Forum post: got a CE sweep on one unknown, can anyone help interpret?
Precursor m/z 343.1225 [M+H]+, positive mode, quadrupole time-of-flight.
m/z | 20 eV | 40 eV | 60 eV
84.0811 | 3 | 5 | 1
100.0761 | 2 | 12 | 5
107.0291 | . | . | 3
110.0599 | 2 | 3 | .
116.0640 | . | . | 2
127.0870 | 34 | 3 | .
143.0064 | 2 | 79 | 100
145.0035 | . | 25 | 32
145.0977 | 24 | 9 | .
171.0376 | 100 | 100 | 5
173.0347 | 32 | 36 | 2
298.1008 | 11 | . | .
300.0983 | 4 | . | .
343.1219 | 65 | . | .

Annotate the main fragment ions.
298.1008 C15H18ClFNO2+; 171.0376 C9H9ClF+; 145.0977 C6H13N2O2+; 127.0870 C6H11N2O+; 100.0761 C5H10NO+
Composition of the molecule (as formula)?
C16H20ClFN2O3
SMILES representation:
CC(C)(C(=O)N1CCCC(O)(C(N)=O)C1)c1ccc(Cl)cc1F
